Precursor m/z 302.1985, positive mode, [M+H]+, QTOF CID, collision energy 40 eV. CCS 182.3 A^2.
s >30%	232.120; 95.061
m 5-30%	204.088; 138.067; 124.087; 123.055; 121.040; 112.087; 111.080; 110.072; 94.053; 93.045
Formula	C16H23N5O
Smiles	C(=O)(Nc1cnn(CCC(C)C)c1CC)c1ccnnc1C
Name	N-[5-ethyl-1-(3-methylbutyl)-1H-pyrazol-4-yl]-3-methylpyridazine-4-carboxamide
